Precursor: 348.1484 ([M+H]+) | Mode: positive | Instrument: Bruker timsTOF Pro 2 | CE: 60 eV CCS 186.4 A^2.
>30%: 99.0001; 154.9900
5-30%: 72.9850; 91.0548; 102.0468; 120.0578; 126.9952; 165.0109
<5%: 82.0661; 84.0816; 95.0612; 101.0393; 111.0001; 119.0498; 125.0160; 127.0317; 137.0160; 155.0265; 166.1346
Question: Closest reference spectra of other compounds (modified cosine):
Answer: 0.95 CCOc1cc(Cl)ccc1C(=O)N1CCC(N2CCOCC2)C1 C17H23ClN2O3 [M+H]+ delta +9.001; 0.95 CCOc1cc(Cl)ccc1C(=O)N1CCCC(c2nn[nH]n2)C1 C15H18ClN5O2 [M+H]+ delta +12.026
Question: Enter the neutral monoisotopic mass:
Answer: 347.1401
Question: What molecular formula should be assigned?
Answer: C18H22ClN3O2
Question: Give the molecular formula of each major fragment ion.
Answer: 154.9900 C7H4ClO2+; 126.9952 C6H4ClO+; 99.0001 C5H4Cl+
Question: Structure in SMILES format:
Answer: CCOc1cc(Cl)ccc1C(=O)N1CCC(c2cnn(C)c2)CC1
Question: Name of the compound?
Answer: 1-(4-chloro-2-ethoxybenzoyl)-4-(1-methyl-1H-pyrazol-4-yl)piperidine
